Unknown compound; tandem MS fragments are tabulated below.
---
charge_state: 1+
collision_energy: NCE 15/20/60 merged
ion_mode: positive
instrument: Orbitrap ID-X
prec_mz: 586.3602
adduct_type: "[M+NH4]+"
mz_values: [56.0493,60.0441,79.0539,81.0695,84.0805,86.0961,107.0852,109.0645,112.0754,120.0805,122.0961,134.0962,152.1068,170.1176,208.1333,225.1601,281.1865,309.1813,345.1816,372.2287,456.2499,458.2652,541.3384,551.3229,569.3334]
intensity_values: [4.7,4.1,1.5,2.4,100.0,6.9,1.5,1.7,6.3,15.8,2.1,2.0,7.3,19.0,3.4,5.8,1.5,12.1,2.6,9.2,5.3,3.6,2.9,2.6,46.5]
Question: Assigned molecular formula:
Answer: C31H44N4O6
Question: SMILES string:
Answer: CC(C)CC1NC(=O)C(Cc2ccccc2)NC(=O)C(CCCCCC(=O)C2CO2)NC(=O)C2CCCCN2C1=O
